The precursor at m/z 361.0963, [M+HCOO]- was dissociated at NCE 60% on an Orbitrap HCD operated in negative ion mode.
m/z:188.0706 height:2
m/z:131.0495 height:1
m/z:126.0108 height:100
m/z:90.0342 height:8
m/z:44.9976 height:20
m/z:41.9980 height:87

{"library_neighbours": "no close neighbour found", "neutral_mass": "316.0979", "candidate_formulas": "C17H17ClN2O2 (+0.8 ppm), C14H21Cl2F3 (+2.7 ppm), C9H15F3N4O5 (-4.3 ppm); 28 CHNOPSFCl formulas within 5 ppm", "formula": "C17H17ClN2O2", "diagnostic_ions": "41.9980 = cyanate", "smiles": "O=C(NCC1(O)CCc2ccccc21)Nc1ccccc1Cl"}
